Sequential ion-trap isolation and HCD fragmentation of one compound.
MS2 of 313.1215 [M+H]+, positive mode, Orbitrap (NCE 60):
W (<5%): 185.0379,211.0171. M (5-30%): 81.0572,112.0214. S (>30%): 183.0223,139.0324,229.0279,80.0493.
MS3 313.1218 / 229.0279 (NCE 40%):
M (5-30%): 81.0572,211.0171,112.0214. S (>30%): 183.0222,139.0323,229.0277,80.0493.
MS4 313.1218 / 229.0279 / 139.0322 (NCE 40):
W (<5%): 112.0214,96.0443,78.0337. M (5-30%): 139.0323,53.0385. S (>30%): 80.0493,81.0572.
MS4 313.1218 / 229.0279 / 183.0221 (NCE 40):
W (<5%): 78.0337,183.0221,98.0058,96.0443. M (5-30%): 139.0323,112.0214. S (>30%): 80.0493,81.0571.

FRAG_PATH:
C14H21N2O4S+, minus C6H12 gives C8H9N2O4S+, minus C2H2O4 gives C6H7N2S+
C14H21N2O4S+, minus C6H12 gives C8H9N2O4S+, minus CH2O2 gives C7H7N2O2S+
FORMULA	C14H20N2O4S
SMILES	CCOC(=O)c1nc2c(s1)CN(C(=O)OC(C)(C)C)CC2
